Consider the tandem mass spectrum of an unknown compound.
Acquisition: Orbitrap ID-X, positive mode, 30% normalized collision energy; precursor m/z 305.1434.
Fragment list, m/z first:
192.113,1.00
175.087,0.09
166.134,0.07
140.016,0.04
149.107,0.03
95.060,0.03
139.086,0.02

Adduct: [M+H]+
Formula: C15H20N4OS
Groups: urea, piperidine, thiophene, pyrazole
Smiles: Cc1cscc1NC(=O)N1CCCC(c2ccn(C)n2)C1
